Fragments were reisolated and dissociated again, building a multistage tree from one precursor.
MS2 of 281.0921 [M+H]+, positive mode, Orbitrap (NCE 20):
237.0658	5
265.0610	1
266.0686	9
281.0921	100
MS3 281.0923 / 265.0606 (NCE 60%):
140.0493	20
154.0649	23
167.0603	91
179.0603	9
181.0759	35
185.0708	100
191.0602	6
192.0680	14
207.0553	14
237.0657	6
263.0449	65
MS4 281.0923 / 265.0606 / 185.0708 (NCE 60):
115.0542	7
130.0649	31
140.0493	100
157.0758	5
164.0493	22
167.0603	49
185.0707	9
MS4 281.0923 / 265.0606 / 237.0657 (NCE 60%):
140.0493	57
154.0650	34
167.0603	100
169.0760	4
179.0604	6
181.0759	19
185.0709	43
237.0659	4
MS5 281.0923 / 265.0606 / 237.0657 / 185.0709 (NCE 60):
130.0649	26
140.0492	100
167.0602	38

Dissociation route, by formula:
C16H13N2O3+, minus CH4 gives C15H9N2O3+, minus CO gives C14H9N2O2+, minus C3O gives C11H9N2O+
Question: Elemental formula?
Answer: C16H12N2O3
Question: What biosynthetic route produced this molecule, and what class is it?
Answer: Alkaloids / Tryptophan alkaloids
Question: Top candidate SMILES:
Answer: COc1c(OC)c2nccc3c4ccccc4n(c1=O)c23
Question: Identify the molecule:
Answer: 4,5-DIMETHOXYCANTHIN-6-ONE
